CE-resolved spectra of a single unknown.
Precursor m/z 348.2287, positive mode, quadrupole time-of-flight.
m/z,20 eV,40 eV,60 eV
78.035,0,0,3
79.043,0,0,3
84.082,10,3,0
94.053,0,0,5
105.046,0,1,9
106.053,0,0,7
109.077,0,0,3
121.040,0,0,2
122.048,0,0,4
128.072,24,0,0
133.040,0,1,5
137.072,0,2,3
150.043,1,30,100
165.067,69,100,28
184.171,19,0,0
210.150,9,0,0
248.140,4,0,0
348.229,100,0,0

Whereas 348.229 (C19H30N3O3+) is the most intense fragment under gentle conditions, 150.043 (C7H6N2O2+) prevails under harsh ones.
Q: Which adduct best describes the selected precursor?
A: [M+H]+
Q: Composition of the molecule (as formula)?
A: C19H29N3O3
Q: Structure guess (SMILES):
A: COc1ncc(C)cc1NC(=O)N1CCC(OCC2CCCC2)CC1
